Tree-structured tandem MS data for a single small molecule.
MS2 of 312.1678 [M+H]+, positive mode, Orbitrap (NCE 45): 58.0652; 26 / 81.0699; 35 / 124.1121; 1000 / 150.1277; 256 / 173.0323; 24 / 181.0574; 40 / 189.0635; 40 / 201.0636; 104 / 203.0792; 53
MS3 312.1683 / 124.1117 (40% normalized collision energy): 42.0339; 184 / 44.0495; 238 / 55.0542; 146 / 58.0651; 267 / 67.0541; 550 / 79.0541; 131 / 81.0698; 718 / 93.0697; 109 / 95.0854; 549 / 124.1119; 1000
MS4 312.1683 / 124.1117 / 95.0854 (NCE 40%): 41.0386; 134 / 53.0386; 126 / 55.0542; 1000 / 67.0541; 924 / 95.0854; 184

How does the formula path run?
C16H21F3N3+, minus C8H7F3N2 gives C8H14N+, minus CH3N gives C7H11+
{"formula": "C16H20F3N3", "smiles": "FC(F)(F)c1cccnc1N1CC(N2CC3CCCC3C2)C1"}
